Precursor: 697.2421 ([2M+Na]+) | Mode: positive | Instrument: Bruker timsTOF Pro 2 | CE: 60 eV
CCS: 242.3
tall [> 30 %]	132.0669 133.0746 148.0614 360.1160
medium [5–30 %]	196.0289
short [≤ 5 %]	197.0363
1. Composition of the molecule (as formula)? C16H20FN3O2S
2. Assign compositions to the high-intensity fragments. 133.0746 C6H10N2Na+
3. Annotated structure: CCn1cc(S(=O)(=O)N2CCCc3ccc(F)c(C)c32)nc1C
